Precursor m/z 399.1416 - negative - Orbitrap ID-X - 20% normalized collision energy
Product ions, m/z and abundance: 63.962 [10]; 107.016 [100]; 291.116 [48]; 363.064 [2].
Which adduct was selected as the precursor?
[M-H]-
Assigned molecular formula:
C18H28N2O4S2
Inferred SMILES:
CCCS(=O)(=O)N1CCCc2cc(NS(=O)(=O)C3CCCCC3)ccc21
